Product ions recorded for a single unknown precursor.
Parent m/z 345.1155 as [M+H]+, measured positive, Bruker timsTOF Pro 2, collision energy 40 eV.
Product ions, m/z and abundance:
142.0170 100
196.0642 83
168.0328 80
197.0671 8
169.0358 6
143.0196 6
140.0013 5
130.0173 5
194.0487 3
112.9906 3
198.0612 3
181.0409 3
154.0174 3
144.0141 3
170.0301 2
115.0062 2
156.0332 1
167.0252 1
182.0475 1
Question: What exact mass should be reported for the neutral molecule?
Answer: 344.1074
Question: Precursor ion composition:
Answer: C14H22ClN4O2S+
Question: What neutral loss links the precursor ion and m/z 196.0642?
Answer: C5H11NO2S
Question: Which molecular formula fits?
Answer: C14H21ClN4O2S
Question: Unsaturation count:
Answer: 6
Question: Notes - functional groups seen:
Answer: aniline nitrogen, sulfonamide, piperidine, pyrimidine, aryl chloride
Question: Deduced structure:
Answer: O=S(=O)(C1CCN(c2ncc(Cl)cn2)CC1)N1CCCCC1
